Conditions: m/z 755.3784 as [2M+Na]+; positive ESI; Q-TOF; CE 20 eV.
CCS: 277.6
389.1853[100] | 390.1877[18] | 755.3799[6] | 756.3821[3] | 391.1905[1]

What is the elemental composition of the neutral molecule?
C22H26N2O3
Calculate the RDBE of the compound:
11
